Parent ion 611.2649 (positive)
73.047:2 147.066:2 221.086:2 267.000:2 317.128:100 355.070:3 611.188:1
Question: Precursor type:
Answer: [2M+Na]+
Question: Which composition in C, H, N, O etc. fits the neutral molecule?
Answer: C15H19FN2O3
Question: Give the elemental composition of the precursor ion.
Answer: C30H38F2N4NaO6+
Question: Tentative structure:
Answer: C1CCCC1(C)C(=O)Nc1ccc(F)c(NC(=O)OC)c1
Question: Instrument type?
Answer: Bruker timsTOF Pro 2
Question: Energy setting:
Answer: 20/40/60 eV combined
Question: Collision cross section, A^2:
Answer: 232.2
